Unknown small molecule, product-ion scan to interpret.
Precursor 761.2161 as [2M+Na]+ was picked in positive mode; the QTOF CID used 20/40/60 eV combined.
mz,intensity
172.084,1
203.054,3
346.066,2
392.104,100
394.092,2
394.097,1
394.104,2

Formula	C19H19N3O3S
Smiles	C=CCn1c(SCc2cc(=O)oc3c(C)c(O)ccc23)nnc1C1CC1
